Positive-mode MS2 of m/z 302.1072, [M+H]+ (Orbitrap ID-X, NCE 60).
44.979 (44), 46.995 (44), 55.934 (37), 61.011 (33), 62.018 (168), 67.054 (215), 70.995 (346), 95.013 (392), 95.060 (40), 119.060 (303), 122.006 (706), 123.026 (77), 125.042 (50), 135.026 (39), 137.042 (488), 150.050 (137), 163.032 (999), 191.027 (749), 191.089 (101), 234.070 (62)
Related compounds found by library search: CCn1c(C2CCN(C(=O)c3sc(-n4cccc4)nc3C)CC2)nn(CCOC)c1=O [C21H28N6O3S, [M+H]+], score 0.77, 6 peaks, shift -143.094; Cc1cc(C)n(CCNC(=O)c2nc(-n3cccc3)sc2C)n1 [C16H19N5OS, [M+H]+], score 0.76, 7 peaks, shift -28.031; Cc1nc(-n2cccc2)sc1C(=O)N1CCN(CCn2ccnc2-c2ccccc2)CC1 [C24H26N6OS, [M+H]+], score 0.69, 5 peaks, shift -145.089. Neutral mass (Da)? 301.0997. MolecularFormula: C14H15N5OS. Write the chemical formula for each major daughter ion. 234.070 C11H12N3OS+, 191.027 C9H7N2OS+, 163.032 C8H7N2S+, 95.060 C5H7N2+. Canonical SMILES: n1(-c2nc(C)c(C(=O)NCCn3cccn3)s2)cccc1.
